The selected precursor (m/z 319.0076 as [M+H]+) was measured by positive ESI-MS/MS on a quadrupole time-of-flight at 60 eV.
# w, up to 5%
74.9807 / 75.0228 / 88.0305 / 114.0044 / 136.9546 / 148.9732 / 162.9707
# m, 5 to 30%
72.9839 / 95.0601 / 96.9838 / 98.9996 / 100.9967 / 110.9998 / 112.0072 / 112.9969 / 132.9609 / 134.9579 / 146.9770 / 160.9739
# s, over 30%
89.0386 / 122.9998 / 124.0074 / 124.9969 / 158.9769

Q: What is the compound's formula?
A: C12H12Cl2N2O2S
Q: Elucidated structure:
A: Cc1cc(C)n(S(=O)(=O)c2cc(C)c(Cl)cc2Cl)n1
